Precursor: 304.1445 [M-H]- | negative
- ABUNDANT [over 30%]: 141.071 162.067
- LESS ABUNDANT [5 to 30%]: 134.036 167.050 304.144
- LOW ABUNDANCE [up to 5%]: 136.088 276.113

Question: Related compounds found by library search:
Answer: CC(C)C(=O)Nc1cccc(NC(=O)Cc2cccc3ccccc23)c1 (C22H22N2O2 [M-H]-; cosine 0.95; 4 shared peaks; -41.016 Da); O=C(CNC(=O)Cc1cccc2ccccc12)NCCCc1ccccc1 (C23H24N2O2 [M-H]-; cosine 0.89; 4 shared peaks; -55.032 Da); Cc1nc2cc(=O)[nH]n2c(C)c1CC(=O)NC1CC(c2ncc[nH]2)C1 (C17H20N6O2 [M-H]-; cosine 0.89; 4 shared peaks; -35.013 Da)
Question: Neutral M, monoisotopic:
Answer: 305.1528
Question: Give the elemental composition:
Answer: C19H19N3O
Question: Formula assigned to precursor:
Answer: C19H18N3O-
Question: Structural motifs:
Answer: amide, benzene ring, pyrazole
Question: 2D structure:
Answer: O=C(Cc1ccc2ccccc2c1)Nc1cc(C2CCC2)[nH]n1
Question: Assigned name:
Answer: CDK5 inhibitor 20-223
Question: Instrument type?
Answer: Orbitrap ID-X
Question: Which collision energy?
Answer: NCE 30%
